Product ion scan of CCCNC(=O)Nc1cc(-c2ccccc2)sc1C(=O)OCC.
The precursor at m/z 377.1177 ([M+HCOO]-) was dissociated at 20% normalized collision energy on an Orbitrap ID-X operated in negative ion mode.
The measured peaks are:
331.1133 24 C17H19N2O3S-
285.0711 11 C15H13N2O2S-
246.0596 29 C13H12NO2S-
44.9977 100 CHO2-
